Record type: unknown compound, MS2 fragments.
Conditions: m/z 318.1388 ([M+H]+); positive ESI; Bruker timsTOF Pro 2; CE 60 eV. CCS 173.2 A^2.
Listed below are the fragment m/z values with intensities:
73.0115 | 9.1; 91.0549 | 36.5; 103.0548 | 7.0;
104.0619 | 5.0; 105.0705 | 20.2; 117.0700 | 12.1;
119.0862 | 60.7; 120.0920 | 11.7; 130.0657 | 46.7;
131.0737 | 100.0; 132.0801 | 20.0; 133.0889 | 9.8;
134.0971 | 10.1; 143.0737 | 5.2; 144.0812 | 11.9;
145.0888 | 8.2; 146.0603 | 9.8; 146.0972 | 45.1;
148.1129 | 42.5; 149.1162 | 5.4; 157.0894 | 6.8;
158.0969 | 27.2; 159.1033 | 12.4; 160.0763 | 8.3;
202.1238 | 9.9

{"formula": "C15H19N5OS", "smiles": "Cc1cc(C)c(N2CCC(Sc3nnnn3C)C2=O)c(C)c1"}
